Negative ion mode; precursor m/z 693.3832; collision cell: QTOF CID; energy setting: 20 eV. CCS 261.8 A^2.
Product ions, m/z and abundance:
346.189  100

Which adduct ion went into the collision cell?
[2M-H]-
What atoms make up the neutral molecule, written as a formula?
C17H25N5O3
Assign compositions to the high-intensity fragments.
346.189 C17H24N5O3-
